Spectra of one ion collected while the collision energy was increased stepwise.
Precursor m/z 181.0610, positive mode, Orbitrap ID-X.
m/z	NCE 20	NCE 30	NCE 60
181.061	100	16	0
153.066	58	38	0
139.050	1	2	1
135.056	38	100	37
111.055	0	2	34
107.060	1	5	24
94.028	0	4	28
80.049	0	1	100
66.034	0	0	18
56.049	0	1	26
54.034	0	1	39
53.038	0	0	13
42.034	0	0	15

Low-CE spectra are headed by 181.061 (C8H9N2O3+); high-CE spectra are headed by 80.049 (C5H6N+).
ADDUCT: [M+H]+
FRAGMENTS: 153.066 C7H9N2O2+; 135.056 C7H7N2O+; 111.055 C5H7N2O+; 107.060 C6H7N2+; 94.028 C5H4NO+; 80.049 C5H6N+; 42.034 C2H4N+
FORMULA: C8H8N2O3
SMILES: n1cc(NC(C)=O)ccc1C(=O)O
NAME: 5-acetamidopyridine-2-carboxylic acid
